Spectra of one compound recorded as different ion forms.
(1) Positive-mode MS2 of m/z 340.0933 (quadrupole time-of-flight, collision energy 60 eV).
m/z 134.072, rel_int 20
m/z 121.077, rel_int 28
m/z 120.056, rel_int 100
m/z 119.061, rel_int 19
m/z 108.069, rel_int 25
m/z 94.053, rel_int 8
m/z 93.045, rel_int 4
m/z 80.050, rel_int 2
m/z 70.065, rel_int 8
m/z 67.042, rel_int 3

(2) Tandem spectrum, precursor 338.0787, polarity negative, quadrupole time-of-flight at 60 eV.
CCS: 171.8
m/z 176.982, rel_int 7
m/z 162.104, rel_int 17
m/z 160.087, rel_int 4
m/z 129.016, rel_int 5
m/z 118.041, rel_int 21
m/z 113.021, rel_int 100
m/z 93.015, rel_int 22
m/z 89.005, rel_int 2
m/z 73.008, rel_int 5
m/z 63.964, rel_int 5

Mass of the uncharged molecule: 339.0860 from 340.0933 as [M+H]+, 339.0860 from 338.0787 as [M-H]-.
What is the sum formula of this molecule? C15H15F2N3O2S
What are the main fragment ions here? from the [M-H]- precursor, 162.104 C9H12N3-; 118.041 C6H4N3-; 113.021 C6H3F2-; 93.015 C6H2F-; 63.964 O2S-
Structural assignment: O=S(=O)(Nc1cccnc1N1CCCC1)c1ccc(F)c(F)c1
